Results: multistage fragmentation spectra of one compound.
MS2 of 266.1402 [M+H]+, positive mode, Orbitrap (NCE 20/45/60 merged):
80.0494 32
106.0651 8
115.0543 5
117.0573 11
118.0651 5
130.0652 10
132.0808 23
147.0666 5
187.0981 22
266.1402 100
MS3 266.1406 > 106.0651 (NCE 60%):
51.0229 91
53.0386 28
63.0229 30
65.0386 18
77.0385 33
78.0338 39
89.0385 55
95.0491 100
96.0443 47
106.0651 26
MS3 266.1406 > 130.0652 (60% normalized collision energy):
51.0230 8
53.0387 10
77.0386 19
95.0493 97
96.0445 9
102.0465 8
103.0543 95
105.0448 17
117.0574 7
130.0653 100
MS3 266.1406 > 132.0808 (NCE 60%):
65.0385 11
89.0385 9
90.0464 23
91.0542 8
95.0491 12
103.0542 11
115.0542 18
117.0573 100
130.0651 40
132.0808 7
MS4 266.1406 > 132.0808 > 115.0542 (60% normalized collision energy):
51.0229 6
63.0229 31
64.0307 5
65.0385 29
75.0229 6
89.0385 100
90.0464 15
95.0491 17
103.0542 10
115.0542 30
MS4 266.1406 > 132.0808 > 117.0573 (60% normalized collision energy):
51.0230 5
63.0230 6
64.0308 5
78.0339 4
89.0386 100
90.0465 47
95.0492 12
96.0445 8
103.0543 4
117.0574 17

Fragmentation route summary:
C15H16N5+ -(C8H8N4)-> C7H8N+
C15H16N5+ -(C6H8N4)-> C9H8N+
C15H16N5+ -(C6H6N4)-> C9H10N+ -(H3N)-> C9H7+
C15H16N5+ -(C6H6N4)-> C9H10N+ -(CH3)-> C8H7N+
{"formula": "C15H15N5", "smiles": "Cc1cc(C#N)nc(N2CCCC2c2cccnc2)n1"}
